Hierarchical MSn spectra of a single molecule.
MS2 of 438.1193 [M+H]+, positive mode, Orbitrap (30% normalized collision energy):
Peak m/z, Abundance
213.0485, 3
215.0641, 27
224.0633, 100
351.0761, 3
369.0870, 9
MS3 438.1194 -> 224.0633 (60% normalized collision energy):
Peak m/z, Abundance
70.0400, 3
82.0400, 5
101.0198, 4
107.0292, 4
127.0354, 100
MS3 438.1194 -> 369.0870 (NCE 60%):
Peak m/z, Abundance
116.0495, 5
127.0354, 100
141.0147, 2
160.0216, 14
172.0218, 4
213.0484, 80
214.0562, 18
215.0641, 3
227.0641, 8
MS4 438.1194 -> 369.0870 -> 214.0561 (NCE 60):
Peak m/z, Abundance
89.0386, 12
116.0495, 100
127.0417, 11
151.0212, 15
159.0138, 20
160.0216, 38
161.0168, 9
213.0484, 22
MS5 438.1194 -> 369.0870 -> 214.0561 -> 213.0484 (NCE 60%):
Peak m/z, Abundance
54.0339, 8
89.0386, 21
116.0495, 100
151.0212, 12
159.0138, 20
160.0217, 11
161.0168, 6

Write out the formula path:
C22H18F2N5OS+ -(C12H10N2S)-> C10H8F2N3O+
C22H18F2N5OS+ -(C2H3N3)-> C20H15F2N2OS+ -(C8H5F2O)-> C12H10N2S+ -(H)-> C12H9N2S+
Question: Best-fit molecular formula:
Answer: C22H17F2N5OS
Question: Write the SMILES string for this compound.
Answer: CC(c1nc(-c2ccc(C#N)cc2)cs1)C(O)(Cn1cncn1)c1ccc(F)cc1F
Question: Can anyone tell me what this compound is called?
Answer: Ravuconazole
